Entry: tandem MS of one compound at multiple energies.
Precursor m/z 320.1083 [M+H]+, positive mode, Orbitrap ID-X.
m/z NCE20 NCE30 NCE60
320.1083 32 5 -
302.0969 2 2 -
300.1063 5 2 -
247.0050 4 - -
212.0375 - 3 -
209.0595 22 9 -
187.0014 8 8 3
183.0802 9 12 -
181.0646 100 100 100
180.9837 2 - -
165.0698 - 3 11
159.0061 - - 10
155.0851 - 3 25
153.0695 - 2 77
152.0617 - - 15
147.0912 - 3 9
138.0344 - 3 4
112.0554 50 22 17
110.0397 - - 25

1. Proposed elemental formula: C20H14FNO2
2. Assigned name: N-(2-fluorophenyl)-2-naphtho[2,1-b]furan-1-ylacetamide
3. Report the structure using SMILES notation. c1ccc2c(c1)ccc1occ(CC(=O)Nc3ccccc3F)c12
